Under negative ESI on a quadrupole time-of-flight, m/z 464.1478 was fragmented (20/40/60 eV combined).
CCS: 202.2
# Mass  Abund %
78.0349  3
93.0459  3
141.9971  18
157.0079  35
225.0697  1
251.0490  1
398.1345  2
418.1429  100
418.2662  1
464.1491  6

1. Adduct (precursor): [M+HCOO]-
2. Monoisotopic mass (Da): 419.1490
3. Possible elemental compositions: C19H28F2NO3PS (+0.1 ppm), C18H24F3N3O3S (+1.3 ppm), C14H23FN7O5P (+3.3 ppm), C13H25N9O3S2 (-6.2 ppm), C23H24ClF2NO2 (+7.7 ppm); 154 CHNOPSFCl formulas within 10 ppm
4. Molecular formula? C18H24F3N3O3S
5. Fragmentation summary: 418.1429 C18H23F3N3O3S-, 157.0079 C5H5N2O2S-, 141.9971 C5H4NO2S-
6. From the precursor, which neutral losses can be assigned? CH2O2 (formic acid from the adduct) to 418.1429
7. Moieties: amide, sulfonamide, pyridine, piperidine, trifluoromethyl
8. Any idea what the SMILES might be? O=S(=O)(c1cccnc1)N1CCC(C(=O)NC2CCC(C(F)(F)F)CC2)CC1
